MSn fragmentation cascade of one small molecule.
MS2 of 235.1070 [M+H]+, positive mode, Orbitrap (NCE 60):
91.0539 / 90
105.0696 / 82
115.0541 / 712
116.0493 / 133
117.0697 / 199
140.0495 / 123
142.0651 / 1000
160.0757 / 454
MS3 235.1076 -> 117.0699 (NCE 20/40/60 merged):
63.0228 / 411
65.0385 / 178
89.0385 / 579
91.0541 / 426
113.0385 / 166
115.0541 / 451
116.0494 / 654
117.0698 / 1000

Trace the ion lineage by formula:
C12H15N2O3+ -(C3H6N2O3)-> C9H9+
Question: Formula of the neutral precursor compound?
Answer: C12H14N2O3
Question: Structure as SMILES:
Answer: O=C(O)CNC(=O)N1CCc2ccccc2C1
Question: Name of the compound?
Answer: 2-[(1,2,3,4-tetrahydroisoquinoline-2-carbonyl)amino]acetic acid
